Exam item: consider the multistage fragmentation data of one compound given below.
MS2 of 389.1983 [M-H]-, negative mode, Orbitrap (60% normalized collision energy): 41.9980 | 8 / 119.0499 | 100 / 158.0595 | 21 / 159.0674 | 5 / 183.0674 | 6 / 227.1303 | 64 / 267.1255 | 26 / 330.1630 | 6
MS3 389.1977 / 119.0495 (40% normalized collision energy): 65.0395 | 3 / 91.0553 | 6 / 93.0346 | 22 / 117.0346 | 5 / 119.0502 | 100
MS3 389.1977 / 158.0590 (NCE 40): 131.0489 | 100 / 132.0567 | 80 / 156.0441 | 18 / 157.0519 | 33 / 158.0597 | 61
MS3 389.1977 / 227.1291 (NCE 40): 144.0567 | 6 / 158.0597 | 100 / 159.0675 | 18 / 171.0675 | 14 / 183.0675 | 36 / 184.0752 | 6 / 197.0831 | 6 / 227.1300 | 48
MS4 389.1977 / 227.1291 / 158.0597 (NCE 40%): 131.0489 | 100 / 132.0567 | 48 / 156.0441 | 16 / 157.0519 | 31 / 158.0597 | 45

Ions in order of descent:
C23H25N4O2-, minus C15H18N4O gives C8H7O-
C23H25N4O2-, minus C15H19O2 gives C8H6N4-
C23H25N4O2-, minus C10H10O2 gives C13H15N4-, minus C5H9 gives C8H6N4-
formula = C23H26N4O2
name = 3-(4-METHOXYPHENYL)-N-[4-(PIPERIDIN-1-YL)QUINAZOLIN-6-YL]PROPANAMIDE
smiles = c1(OC)ccc(CCC(=O)Nc2ccc3ncnc(N4CCCCC4)c3c2)cc1
